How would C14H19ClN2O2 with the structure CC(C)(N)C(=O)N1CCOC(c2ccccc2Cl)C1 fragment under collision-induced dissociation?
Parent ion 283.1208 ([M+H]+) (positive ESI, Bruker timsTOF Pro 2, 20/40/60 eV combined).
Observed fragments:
118.0661,4.8
119.0734,4.9
125.0171,5.8
130.0659,7.0
139.0323,2.7
144.0815,5.2
154.0428,7.4
180.0579,5.2
198.0688,100.0
226.0635,2.7
238.1005,14.0
283.1222,18.2
